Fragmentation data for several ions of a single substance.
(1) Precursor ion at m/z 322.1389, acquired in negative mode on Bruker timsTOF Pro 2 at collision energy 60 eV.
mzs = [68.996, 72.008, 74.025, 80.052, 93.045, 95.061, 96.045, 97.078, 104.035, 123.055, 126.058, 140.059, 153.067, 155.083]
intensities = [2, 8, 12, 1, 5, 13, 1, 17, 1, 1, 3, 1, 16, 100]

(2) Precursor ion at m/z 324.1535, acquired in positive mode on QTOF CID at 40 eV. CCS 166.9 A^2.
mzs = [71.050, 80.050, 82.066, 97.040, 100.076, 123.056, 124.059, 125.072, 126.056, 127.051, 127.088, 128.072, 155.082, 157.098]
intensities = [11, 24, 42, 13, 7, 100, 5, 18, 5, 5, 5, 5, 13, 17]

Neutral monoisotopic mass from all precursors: 323.1462 from 322.1389 as [M-H]-, 323.1462 from 324.1535 as [M+H]+.
1. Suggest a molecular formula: C13H20F3N3O3
2. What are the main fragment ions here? from the [M+H]+ precursor, 157.098 C7H13N2O2+; 100.076 C5H10NO+; 97.040 C4H5N2O+; 82.066 C5H8N+; 71.050 C4H7O+
3. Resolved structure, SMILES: CC(C)C(NC(=O)N1CCC2OCC(=O)NC2C1)C(F)(F)F
